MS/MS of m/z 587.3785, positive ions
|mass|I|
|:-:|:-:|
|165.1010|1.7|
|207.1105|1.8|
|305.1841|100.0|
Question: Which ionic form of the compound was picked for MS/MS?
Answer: [2M+Na]+
Question: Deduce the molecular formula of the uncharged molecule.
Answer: C15H26N2O3
Question: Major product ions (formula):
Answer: 305.1841 C15H26N2NaO3+
Question: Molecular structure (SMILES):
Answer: CCC(=O)N1CCC(NC(=O)CC2(O)CCCCC2)C1
Question: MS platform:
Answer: Bruker timsTOF Pro 2
Question: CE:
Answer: 20/40/60 eV combined
Question: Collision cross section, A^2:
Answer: 229.2
